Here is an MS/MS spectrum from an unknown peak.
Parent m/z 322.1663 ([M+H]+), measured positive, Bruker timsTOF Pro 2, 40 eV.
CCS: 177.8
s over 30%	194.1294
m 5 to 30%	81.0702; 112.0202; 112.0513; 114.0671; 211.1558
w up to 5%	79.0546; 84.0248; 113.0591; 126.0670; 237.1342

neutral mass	321.1601
fragments	211.1558 C10H19N4O+; 114.0671 C4H8N3O+; 112.0202 C5H3FNO+; 81.0702 C6H9+; 79.0546 C6H7+
formula	C15H20FN5O2
groups	amide, aryl fluoride
smiles	Cn1c(CC2CCCCC2NC(=O)c2cc(F)c[nH]2)n[nH]c1=O
